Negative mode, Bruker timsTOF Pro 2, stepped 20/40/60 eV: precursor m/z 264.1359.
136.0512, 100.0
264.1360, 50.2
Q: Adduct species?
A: [M-H]-
Q: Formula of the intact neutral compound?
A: C13H19N3O3
Q: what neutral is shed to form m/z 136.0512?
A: C7H12O2
Q: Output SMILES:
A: CCC(CC)(CC(=O)O)NC(=O)c1ccc(C)nn1
Q: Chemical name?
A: 3-ethyl-3-[(6-methylpyridazin-3-yl)formamido]pentanoic acid
